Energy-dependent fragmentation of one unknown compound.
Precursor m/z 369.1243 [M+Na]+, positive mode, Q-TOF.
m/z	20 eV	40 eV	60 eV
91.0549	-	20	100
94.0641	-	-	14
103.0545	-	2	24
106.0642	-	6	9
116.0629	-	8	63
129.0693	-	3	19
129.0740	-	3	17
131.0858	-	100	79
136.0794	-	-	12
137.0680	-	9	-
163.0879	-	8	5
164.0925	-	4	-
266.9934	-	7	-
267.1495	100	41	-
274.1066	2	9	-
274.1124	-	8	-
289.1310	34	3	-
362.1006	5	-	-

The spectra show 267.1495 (C17H19N2O+) as the strongest signal at low energy, with 91.0549 (C7H7+) taking its place at high energy.
Fragments: 289.1310 C17H18N2NaO+, 267.1495 C17H19N2O+, 131.0858 C10H11+, 129.0693 C10H9+, 116.0629 C9H8+, 103.0545 C8H7+, 94.0641 C6H8N+, 91.0549 C7H7+
Formula: C18H22N2O3S
Smiles: c1cccc(C2CC(Nc3ccc(NS(C)(=O)=O)c(OC)c3)C2)c1
